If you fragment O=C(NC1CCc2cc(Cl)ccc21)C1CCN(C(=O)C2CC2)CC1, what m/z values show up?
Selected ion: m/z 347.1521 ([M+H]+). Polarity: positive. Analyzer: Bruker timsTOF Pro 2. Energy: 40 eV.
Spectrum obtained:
strong (>30%): 151.031 [C9H8Cl+]
medium (5-30%): 112.076 [C6H10NO+] 116.062 [C9H8+] 115.054 [C9H7+] 129.103 [C6H13N2O+]
weak (<5%): 69.033 [C4H5O+] 84.081 [C5H10N+] 180.103 [C10H14NO2+]
CCS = 184.0
